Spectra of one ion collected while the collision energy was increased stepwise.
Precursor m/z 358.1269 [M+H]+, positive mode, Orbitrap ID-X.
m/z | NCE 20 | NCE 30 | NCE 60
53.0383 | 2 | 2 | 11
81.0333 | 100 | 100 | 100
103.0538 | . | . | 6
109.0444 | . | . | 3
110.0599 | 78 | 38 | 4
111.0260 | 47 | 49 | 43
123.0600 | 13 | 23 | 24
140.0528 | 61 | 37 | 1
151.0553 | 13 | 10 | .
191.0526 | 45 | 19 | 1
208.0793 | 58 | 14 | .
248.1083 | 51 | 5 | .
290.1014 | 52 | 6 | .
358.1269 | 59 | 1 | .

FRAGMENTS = 290.1014 C16H17FNOS+, 248.1083 C14H15FNO2+, 208.0793 C11H14NOS+, 191.0526 C11H11OS+, 151.0553 C9H8FO+, 140.0528 C7H10NS+, 123.0600 C8H8F+, 111.0260 C6H7S+
FORMULA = C20H20FNO2S
SMILES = O=C(CCc1ccccc1F)N(CCc1cccs1)Cc1ccoc1
